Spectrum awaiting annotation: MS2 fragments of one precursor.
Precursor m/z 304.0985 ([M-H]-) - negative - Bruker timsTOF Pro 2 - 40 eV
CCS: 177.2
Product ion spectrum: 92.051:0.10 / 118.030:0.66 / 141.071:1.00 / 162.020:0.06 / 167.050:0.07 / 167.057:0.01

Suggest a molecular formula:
C19H15NO3
Functional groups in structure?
carboxylic acid; amide; benzene ring
Which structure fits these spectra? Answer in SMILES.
C(=O)(Cc1cccc2ccccc12)Nc1ccc(C(=O)O)cc1
